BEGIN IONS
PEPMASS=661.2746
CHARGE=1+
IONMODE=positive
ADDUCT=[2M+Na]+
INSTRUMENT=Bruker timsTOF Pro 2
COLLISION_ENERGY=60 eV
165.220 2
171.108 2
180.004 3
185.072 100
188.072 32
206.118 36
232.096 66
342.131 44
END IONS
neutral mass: 319.1420
formula: C17H21NO5
precursor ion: C34H42N2NaO10+
groups: carboxylic acid; amide; benzene ring; pyrrolidine
smiles: c1cc(OCC2CCCO2)cc(C(=O)N2CCCC2C(=O)O)c1
name: 1-{3-[(oxolan-2-yl)methoxy]benzoyl}pyrrolidine-2-carboxylic acid
